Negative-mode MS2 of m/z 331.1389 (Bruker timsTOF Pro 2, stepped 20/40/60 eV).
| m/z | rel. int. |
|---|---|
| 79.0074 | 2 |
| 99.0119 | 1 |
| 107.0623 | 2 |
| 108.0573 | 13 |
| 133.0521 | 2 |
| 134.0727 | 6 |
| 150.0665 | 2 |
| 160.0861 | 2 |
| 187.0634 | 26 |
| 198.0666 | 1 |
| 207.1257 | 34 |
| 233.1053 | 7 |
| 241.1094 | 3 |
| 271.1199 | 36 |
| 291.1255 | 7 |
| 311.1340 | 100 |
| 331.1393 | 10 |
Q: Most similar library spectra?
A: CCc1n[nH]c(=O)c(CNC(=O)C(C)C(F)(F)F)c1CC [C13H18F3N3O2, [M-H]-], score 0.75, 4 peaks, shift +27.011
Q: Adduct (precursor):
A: [M-H]-
Q: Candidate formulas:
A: C14H19F3N4O2 (+0.5 ppm), C16H25FO4S (+1.3 ppm), C15H24O8 (-2.8 ppm); 51 CHNOPSFCl formulas within 10 ppm
Q: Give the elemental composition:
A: C14H19F3N4O2
Q: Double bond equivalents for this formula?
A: 6
Q: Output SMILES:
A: Cc1nccc(NC2COCCC2NC(=O)CCC(F)(F)F)n1
Q: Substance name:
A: 4,4,4-trifluoro-N-[(3S,4S)-3-[(2-methylpyrimidin-4-yl)amino]oxan-4-yl]butanamide
